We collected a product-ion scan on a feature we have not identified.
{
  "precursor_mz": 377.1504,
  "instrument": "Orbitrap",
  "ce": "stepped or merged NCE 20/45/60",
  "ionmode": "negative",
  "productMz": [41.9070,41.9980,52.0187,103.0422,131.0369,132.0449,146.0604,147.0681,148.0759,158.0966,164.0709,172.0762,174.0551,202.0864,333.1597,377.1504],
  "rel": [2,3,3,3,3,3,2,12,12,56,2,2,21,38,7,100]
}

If [M-H]- is correct, the neutral compound is 377.1504 + 1.0073 = 378.1577 Da.
Formula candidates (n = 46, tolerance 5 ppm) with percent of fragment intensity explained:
C22H22N2O4 -0.7 ppm, 99%
C15H22N8O2S -2.6 ppm, 99%
C19H23FN2O5 -3.8 ppm, 99%
Fragment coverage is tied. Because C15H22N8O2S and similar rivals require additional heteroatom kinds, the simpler C22H22N2O4 is chosen (-0.7 ppm; RDBE 13).
Formulas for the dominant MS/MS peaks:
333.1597 C21H21N2O2-, loss of carbon dioxide (CO2)
202.0864 C12H12NO2-, loss of C10H9NO2
174.0551 C10H8NO2-, loss of C12H13NO2
158.0966 C11H12N-, loss of C11H9NO4
148.0759 C9H10NO-, loss of C13H11NO3
147.0681 C9H9NO-, loss of C13H12NO3
131.0369 C8H5NO-, loss of C14H16NO3
Structural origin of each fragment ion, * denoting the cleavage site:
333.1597 *c1ccccc1C1(*)CCCN(C(=O)Cc2ccc(NC(C)=O)cc2)C1
202.0864 *N1CCCC2(C1)OC(=O)c1ccccc12
174.0551 *C(=O)Cc1ccc(NC(C)=O)cc1
148.0759 *Cc1ccc(NC(C)=O)cc1
Final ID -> N(C(C)=O)c1ccc(CC(=O)N2CCCC3(C2)OC(=O)c2ccccc23)cc1 | C22H22N2O4
